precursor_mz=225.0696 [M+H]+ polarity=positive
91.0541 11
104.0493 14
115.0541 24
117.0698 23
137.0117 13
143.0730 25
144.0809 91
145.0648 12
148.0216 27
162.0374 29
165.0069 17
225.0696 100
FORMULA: C10H12N2O2S
PRECURSOR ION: C10H13N2O2S+
FRAGMENTS: 162.0374 C9H8NS+, 148.0216 C8H6NS+, 144.0809 C10H10N+
GROUPS: aniline nitrogen, sulfonamide, benzene ring, pyrrolidine
SMILES: O=S1(=O)NC2CCCN2c2ccccc21
INSTRUMENT: Orbitrap ID-X
COLLISION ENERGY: stepped or merged NCE 20/30/60
